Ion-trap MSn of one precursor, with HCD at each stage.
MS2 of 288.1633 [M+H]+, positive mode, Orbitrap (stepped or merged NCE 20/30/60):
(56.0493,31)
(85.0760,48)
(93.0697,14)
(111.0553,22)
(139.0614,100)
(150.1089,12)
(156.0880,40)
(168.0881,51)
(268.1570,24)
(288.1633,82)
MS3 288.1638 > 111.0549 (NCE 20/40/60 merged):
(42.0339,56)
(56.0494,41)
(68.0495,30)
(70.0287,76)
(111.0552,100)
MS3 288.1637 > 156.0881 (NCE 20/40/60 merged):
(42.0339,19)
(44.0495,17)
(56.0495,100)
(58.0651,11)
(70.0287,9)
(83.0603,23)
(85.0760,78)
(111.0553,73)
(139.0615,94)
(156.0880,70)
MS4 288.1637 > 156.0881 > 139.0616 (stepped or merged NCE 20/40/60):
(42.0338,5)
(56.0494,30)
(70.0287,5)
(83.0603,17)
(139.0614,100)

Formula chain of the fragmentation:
C12H20F2N5O+ -(C7H13F2N3)-> C5H7N2O+
C12H20F2N5O+ -(C7H10F2)-> C5H10N5O+ -(H3N)-> C5H7N4O+
Formula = C12H19F2N5O
Smiles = Cc1c(NC(=O)NCC2CCCCC2(F)F)nnn1C
Name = 1-[(2,2-difluorocyclohexyl)methyl]-3-(1,5-dimethyl-1H-1,2,3-triazol-4-yl)urea
